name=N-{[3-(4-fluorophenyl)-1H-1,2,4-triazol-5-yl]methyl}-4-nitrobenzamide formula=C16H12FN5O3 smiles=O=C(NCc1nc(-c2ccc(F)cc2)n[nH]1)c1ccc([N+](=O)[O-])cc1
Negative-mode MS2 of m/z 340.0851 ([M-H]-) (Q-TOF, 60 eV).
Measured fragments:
92.025 13
92.027 13
114.036 9
122.024 100 C6H4NO2-
162.046 67 C8H5FN3-
162.054 14
